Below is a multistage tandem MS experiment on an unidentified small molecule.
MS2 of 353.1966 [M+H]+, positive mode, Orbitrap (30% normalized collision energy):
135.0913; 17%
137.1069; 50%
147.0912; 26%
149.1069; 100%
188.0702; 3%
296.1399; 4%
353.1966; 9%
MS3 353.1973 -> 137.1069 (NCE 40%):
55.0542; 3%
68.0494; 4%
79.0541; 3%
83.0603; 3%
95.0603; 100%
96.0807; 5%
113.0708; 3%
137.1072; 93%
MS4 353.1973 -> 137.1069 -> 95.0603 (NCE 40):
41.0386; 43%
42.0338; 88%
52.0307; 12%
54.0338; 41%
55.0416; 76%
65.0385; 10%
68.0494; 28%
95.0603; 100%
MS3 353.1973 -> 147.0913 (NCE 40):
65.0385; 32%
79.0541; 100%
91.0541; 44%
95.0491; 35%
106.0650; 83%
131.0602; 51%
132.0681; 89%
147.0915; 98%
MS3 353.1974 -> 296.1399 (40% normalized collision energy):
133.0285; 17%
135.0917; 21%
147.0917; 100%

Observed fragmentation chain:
C20H25N4O2+ -(C12H12N2O2)-> C8H13N2+ -(C3H6)-> C5H7N2+
C20H25N4O2+ -(C11H14N2O2)-> C9H11N2+
C20H25N4O2+ -(C3H7N)-> C17H18N3O2+
1. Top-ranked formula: C20H24N4O2
2. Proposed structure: Cn1nc2c(c1CNC(=O)c1cccc(C(=O)NC3CC3)c1)CCCC2
